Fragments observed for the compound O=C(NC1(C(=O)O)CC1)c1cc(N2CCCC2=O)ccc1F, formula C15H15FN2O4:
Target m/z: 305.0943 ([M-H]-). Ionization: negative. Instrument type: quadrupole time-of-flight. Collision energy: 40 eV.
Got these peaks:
mz,abundance,Ion
158.061,1.00,C10H8NO-
178.066,0.52,
185.073,0.04,
201.068,0.13,
241.093,0.05,
